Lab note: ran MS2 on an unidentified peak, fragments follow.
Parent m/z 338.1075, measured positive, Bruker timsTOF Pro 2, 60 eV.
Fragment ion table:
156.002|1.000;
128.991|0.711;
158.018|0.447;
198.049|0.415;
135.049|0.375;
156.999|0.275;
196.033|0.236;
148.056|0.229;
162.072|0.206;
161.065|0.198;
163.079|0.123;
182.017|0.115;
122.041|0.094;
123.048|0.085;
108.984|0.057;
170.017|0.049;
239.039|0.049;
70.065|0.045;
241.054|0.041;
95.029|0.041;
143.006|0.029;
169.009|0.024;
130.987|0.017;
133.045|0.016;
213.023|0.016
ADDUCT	[M+H]+
FRAGMENTS	158.018 C7H6ClFN+; 156.002 C7H4ClFN+; 128.991 C6H3ClF+
FORMULA	C16H17ClFN3O2
GROUPS	imide; aniline nitrogen; urea; benzene ring; pyrrolidine; aryl fluoride; aryl chloride
SMILES	O=C1C2CCCN2C(=O)N1C1CCN(c2ccc(F)c(Cl)c2)C1
